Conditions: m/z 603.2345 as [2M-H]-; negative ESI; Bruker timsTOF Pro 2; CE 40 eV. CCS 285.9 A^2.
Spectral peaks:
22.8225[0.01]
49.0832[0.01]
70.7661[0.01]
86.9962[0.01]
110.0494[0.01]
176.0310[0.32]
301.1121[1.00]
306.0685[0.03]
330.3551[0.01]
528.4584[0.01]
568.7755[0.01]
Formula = C15H18N4OS
